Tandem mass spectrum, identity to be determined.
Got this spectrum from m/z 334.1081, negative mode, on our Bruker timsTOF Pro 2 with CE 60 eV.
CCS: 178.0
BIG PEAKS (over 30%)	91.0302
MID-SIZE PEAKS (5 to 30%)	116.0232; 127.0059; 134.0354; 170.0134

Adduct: [M-H]-
Neutral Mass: 335.1149
Precursor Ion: C15H17ClN5O2-
Formula: C15H18ClN5O2
Rdbe: 9
Smiles: Cn1nccc1C1OCCC1CNc1ncc(C(N)=O)cc1Cl
